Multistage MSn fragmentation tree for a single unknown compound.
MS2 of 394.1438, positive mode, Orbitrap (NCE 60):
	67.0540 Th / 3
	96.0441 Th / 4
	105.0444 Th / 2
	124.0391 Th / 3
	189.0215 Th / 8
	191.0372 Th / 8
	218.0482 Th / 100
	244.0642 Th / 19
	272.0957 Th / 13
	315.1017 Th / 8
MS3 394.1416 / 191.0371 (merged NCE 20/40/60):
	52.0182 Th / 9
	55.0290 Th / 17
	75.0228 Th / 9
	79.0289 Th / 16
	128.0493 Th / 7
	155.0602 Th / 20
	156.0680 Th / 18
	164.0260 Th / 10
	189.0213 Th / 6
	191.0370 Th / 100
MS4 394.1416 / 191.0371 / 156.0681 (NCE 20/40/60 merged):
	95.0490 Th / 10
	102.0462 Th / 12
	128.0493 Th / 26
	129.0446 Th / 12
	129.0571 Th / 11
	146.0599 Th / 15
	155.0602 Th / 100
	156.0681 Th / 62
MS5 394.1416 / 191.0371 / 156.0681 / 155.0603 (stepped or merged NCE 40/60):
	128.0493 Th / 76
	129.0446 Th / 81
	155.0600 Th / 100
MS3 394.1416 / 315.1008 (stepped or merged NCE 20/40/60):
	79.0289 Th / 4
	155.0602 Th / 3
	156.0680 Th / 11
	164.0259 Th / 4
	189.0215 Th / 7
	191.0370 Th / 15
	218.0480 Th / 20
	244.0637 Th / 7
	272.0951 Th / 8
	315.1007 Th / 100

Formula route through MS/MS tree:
C21H21ClN5O+, minus C11H13N3O gives C10H8ClN2+, minus Cl gives C10H8N2+, minus H gives C10H7N2+
C21H21ClN5O+, minus C5H5N gives C16H16ClN4O+
{"adduct": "[M+H]+", "formula": "C21H20ClN5O", "smiles": "O=C(NC1CCN(c2ccc(-c3ccccc3Cl)nn2)CC1)c1ccccn1", "name": "N-{1-[6-(2-chlorophenyl)pyridazin-3-yl]piperidin-4-yl}pyridine-2-carboxamide"}
